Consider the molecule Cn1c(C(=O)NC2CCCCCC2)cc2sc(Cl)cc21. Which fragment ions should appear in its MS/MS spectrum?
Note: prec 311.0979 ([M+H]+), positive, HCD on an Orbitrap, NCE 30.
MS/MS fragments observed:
strong (>30%): 171.9982 [C7H7ClNS+] 197.9774 [C8H5ClNOS+] 97.1010 [C7H13+]
medium (5-30%): 55.0541 [C4H7+] 215.0041 [C8H8ClN2OS+] 311.0980 [C15H20ClN2OS+] 137.0292 [C7H7NS+]
weak (<5%): 69.0697 [C5H9+] 167.0853 209.9649 [C8H3ClN2OS+]
